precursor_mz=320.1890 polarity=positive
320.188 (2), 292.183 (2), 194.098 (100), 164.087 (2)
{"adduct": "[M+H]+", "formula": "C16H22FN5O", "smiles": "C(C)CCn1nnnc1CN1CCOC(c2ccc(F)cc2)C1", "instrument": "Bruker timsTOF Pro 2", "collision_energy": "20 eV", "ccs": "182.0"}
